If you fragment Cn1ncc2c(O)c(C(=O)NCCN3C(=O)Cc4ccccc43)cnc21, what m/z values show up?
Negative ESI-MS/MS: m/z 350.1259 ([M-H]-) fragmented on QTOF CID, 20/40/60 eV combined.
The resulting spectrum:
131.037 42
132.046 793
133.042 79
148.052 95
173.047 39
175.087 81
187.062 56
217.073 178
350.126 999
